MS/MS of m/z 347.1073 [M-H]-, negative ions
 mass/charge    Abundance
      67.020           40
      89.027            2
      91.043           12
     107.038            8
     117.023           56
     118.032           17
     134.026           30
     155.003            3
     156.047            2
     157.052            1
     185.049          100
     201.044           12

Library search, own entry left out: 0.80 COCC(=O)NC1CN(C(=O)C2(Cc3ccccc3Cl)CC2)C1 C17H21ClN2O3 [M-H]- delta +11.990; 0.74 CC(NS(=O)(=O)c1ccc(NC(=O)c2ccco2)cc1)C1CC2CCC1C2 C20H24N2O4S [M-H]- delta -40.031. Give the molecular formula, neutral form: C17H20N2O4S. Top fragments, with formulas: 185.049 C11H7NO2-, 117.023 C7H3NO-, 67.020 C4H3O-. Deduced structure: CC1CCN(S(=O)(=O)c2ccc(NC(=O)c3ccco3)cc2)CC1. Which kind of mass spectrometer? Bruker timsTOF Pro 2. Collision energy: 60 eV. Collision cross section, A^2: 187.4.
